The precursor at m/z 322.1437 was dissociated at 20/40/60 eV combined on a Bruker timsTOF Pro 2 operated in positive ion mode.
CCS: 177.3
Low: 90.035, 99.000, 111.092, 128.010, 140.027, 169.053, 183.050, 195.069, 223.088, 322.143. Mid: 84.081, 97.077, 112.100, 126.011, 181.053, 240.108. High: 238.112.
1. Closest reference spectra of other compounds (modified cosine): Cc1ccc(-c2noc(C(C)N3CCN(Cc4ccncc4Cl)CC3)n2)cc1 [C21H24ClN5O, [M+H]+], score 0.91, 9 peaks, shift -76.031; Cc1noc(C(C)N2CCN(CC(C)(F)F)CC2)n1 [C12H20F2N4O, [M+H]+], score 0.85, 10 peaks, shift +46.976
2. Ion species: [M+H]+
3. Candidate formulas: C20H19NO3 (-0.2 ppm), C15H20ClN5O (+2.4 ppm), C13H25ClN3O2P (-2.7 ppm); 39 CHNOPSFCl formulas within 10 ppm
4. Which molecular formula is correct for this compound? C15H20ClN5O
5. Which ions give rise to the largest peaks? 238.112 C12H17ClN3+, 181.053 C9H10ClN2+, 126.011 C6H5ClN+, 112.100 C6H12N2+, 97.077 C5H9N2+, 84.081 C5H10N+
6. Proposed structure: N1(Cc2ccncc2Cl)CCN(C(C)c2nc(C)no2)CC1
